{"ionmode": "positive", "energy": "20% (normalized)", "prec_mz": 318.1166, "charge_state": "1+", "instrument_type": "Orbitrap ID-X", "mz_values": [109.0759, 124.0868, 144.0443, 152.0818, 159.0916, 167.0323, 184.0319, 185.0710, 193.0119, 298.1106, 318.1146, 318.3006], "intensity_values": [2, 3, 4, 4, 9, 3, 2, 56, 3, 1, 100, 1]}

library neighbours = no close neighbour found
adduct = [M+H]+
neutral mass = 317.1088
formula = C15H13F2N5O
fragments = 185.0710 C11H9N2O+; 159.0916 C10H11N2+
smiles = Cc1nn(-c2ccccc2)cc1C(=O)Nc1cnn(C(F)F)c1
name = N-[1-(difluoromethyl)-1H-pyrazol-4-yl]-3-methyl-1-phenyl-1H-pyrazole-4-carboxamide
